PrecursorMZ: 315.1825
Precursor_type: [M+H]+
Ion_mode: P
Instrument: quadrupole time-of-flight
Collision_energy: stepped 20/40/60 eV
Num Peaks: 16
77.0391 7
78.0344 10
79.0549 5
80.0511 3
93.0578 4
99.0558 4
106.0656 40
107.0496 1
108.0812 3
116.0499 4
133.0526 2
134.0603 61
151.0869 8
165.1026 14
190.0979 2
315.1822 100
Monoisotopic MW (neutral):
314.1743
What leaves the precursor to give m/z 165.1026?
C8H10N2O
Neutral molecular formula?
C17H22N4O2
Moieties:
amide; pyridine
SMILES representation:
CCc1cnccc1C(=O)NC1CCC(Cc2nnc(C)o2)C1
